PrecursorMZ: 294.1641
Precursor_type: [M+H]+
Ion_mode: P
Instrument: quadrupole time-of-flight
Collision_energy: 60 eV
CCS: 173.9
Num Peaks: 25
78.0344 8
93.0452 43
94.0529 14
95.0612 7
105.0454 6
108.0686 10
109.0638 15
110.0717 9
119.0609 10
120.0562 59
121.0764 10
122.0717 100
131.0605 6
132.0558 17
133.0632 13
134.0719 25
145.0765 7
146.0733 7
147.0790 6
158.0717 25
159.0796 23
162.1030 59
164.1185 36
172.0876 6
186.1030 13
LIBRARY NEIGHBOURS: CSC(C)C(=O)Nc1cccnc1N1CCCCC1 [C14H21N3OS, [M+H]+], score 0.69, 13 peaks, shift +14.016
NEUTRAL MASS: 293.1562
FORMULA: C15H23N3OS
FRAGMENTS: 164.1185 C9H14N3+; 162.1030 C9H12N3+; 158.0717 C9H8N3+; 134.0719 C7H8N3+; 132.0558 C7H6N3+; 122.0717 C6H8N3+; 120.0562 C6H6N3+; 93.0452 C5H5N2+
SMILES: CC(C)(C)SCC(=O)Nc1cccnc1N1CCCC1
